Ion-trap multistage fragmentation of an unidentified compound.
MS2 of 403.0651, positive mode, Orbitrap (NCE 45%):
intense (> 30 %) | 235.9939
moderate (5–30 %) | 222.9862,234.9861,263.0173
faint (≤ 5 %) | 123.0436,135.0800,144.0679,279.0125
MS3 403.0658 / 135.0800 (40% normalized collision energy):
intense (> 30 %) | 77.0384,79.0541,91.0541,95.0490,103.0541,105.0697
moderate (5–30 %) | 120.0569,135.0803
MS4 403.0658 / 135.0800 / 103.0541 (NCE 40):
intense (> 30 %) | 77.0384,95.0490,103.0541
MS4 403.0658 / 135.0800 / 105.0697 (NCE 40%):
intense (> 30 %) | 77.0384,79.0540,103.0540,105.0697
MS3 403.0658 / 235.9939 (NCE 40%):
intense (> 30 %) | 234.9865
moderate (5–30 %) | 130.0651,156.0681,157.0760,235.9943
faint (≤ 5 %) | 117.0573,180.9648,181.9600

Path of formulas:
C19H20BrN2O3+, minus C10H9BrN2O2 gives C9H11O+, minus CH4O gives C8H7+
C19H20BrN2O3+, minus C10H9BrN2O2 gives C9H11O+, minus CH2O gives C8H9+
C19H20BrN2O3+, minus C9H11O3 gives C10H9BrN2+
Which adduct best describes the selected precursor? [M+H]+. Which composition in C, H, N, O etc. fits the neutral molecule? C19H19BrN2O3. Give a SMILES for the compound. COc1ccc(OCC(O)Cn2cnc(-c3ccc(Br)cc3)c2)cc1.
